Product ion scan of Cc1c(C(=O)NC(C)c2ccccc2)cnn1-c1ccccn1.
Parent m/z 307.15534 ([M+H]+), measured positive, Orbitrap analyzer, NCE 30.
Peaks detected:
| m/z | rel. int. |
|---|---|
| 105.06948 | 89 |
| 160.08663 | 11 |
| 186.06596 | 17 |
| 203.09253 | 100 |
| 307.15580 | 2 |
